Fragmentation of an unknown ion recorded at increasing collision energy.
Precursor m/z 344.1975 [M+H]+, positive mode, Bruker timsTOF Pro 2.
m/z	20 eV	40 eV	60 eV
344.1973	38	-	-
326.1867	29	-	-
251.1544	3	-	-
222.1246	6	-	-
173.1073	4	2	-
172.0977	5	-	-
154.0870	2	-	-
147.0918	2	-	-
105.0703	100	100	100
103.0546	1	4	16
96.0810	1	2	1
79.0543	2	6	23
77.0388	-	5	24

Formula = C19H25N3O3
Smiles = Cc1ccccc1COCC(=O)NC1CC(Cn2cccn2)CC1O
